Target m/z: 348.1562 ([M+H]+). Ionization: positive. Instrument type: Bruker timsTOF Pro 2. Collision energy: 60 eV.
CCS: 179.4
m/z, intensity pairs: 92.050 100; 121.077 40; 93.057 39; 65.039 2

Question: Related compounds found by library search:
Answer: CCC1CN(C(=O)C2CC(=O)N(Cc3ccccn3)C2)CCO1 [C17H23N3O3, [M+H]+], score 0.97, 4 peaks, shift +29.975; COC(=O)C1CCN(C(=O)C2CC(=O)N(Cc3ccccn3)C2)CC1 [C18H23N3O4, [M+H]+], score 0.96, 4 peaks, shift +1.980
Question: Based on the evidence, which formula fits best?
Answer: C17H21N3O5
Question: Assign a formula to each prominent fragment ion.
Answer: 121.077 C7H9N2+; 93.057 C6H7N+; 92.050 C6H6N+
Question: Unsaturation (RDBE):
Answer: 9
Question: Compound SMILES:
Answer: O=C(C1CC(=O)N(Cc2ccccn2)C1)N1CCOC(CC(=O)O)C1
Question: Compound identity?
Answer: 2-(4-{5-oxo-1-[(pyridin-2-yl)methyl]pyrrolidine-3-carbonyl}morpholin-2-yl)acetic acid
